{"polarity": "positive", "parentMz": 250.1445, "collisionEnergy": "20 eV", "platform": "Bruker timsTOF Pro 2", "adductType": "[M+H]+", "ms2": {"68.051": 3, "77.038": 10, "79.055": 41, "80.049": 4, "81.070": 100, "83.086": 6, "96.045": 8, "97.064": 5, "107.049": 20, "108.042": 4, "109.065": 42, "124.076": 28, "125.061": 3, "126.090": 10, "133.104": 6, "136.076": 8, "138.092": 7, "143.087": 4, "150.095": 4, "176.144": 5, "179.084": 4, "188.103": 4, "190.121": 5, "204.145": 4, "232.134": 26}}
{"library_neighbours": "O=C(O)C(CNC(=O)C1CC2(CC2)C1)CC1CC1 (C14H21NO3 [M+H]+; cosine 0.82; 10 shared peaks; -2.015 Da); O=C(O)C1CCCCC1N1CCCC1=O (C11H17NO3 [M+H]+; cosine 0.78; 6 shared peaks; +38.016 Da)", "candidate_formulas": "C7H19N7OS (+0.2 ppm), C14H19NO3 (+2.9 ppm), C12H21F2NS (+3.8 ppm); 8 CHNOPSFCl formulas within 10 ppm", "formula": "C14H19NO3", "fragments": "232.134 C14H18NO2+; 126.090 C7H12NO+; 124.076 C7H10NO+; 109.065 C7H9O+; 107.049 C7H7O+; 81.070 C6H9+; 79.055 C6H7+; 77.038 C6H5+", "smiles": "C=C1CC(C)(C(=O)NC2CC2C2CC2C(=O)O)C1"}
